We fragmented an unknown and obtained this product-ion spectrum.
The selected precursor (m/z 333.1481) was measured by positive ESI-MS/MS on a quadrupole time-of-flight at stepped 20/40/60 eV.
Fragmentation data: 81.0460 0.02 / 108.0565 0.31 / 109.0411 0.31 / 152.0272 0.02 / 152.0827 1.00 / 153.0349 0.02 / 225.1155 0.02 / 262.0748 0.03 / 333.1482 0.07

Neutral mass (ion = [M+H]+): 333.1481 - 1.0073 = 332.1408 Da.
Mass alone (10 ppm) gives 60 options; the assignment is C17H21ClN4O, error +1.3 ppm, RDBE 9.
Explained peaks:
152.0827 C7H10N3O+, loss of C10H12ClN
108.0565 C5H6N3+, loss of C12H16ClNO
Fragments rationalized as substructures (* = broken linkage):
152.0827 *CCN(*)C(=O)c1c[nH]c(C)n1
We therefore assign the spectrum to Cc1nc(C(=O)N2CCN(c3ccc(Cl)cc3)CC2(C)C)c[nH]1, a compound of formula C17H21ClN4O.
